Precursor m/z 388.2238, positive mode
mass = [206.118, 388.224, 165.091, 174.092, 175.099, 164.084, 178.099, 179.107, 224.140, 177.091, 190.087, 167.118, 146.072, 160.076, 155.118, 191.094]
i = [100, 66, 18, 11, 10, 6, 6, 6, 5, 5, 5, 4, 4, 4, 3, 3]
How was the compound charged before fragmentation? [M+H]+
Molecular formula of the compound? C21H29N3O4
Which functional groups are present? amide; methoxy; tertiary amine; benzene ring
Annotated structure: COc1cc2c(cc1OC)CN(CC(=O)N1CC(NC(=O)C3CCC3)C1)CC2
MS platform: Bruker timsTOF Pro 2
Which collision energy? 20/40/60 eV combined
CCS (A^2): 197.1
